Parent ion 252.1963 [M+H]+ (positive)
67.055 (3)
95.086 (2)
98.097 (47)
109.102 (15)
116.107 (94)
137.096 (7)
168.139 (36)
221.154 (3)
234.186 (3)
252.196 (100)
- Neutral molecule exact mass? 251.1885
- Formula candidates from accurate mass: C8H25N7S (-0.8 ppm), C15H25NO2 (+2.0 ppm), C10H26ClN5 (+5.4 ppm); 5 CHNOPSFCl formulas within 10 ppm
- Molecular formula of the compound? C15H25NO2
- Which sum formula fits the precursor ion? C15H26NO2+
- Can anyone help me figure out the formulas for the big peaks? 168.139 C10H18NO+, 137.096 C9H13O+, 116.107 C6H14NO+, 109.102 C8H13+, 98.097 C6H12N+
- Determine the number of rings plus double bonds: 4
- Annotated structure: C1CC2CC1CC2CC(=O)N(C)C1(CO)CCC1
- Instrument: Bruker timsTOF Pro 2
- Which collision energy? 20 eV
- Collision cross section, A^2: 162.7
